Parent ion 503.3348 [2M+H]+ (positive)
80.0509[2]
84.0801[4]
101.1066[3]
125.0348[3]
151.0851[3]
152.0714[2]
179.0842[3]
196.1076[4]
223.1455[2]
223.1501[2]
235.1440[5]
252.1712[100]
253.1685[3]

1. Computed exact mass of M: 251.1634
2. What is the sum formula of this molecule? C13H21N3O2
3. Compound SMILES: CCC(C)c1cc(C(=O)N2CCC(CN)C2)on1
4. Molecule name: 1-{1-[3-(butan-2-yl)-1,2-oxazole-5-carbonyl]pyrrolidin-3-yl}methanamine
5. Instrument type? Bruker timsTOF Pro 2
6. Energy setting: 20/40/60 eV combined
7. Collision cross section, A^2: 226.6
